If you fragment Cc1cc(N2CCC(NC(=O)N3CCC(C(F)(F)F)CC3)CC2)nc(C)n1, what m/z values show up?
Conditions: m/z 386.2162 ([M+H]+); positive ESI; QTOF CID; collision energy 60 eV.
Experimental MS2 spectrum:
{(109.0762 4) (C6H9N2+);(136.0876 39);(138.0665 5) (C6H8N3O+);(151.0872 2) (C8H11N2O+);(162.1033 3);(164.0827 2);(190.1345 52);(233.1404 100) (C12H17N4O+)}
